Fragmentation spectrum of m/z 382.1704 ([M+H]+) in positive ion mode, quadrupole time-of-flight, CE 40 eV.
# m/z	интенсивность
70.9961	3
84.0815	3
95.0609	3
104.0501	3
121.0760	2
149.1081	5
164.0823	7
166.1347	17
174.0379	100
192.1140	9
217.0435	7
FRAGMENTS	192.1140 C10H14N3O+, 174.0379 C10H8NS+, 166.1347 C9H16N3+
FORMULA	C20H23N5OS
SMILES	c1ccc(-c2nc(CNC(=O)N3CCC(c4ccnn4C)CC3)cs2)cc1
